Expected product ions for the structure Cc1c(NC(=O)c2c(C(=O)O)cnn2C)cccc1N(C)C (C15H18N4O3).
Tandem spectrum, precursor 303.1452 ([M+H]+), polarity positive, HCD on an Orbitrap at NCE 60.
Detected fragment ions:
strong (>30%): 109.0395 [C5H5N2O+] 135.0916 [C8H11N2+] 153.0294 [C6H5N2O3+] 162.0787 [C9H10N2O+] 177.1023 [C10H13N2O+] 184.0869 [C11H10N3+] 227.0928 [C12H11N4O+]
medium (5-30%): 255.0877 [C13H11N4O2+]
